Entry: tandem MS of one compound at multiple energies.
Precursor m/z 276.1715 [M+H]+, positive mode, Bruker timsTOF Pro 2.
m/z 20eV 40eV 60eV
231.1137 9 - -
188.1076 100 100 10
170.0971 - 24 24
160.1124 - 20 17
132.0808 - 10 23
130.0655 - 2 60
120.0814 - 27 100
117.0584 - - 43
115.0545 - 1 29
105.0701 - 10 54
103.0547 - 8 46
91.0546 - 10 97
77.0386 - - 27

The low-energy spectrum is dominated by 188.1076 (C12H14NO+), the high-energy spectrum by 120.0814 (C8H10N+).
Chemical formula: C15H21N3O2
Any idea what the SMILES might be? C1CCC(=O)N1CC(NC(=O)N(C)C)c1ccccc1
Chemical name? 3,3-dimethyl-1-[2-(2-oxopyrrolidin-1-yl)-1-phenylethyl]urea
